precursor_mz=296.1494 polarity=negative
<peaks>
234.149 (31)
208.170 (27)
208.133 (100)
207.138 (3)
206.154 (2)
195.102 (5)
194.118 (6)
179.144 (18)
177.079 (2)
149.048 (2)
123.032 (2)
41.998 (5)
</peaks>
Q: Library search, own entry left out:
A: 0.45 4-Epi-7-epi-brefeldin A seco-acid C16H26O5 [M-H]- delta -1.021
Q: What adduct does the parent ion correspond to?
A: [M-H]-
Q: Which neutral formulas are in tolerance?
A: C10H24ClN5O3 (-0.3 ppm), C8H20FN7O4 (+2.0 ppm), C13H25F2NO2S (-2.5 ppm), C15H23NO5 (-3.2 ppm), C11H19F4N5 (-3.3 ppm); 7 CHNOPSFCl formulas within 5 ppm
Q: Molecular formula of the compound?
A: C15H23NO5
Q: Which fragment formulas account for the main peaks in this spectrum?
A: 234.149 C14H20NO2-; 208.170 C13H22NO-; 208.133 C12H18NO2-; 195.102 C11H15O3-; 194.118 C11H16NO2-
Q: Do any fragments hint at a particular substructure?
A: 41.998 = cyanate
Q: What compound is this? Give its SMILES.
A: CCCCCCC1=C(C)C(=O)N(C(C(=O)O)C(C)O)C1=O
Q: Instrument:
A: Orbitrap ID-X
Q: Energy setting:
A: NCE 30
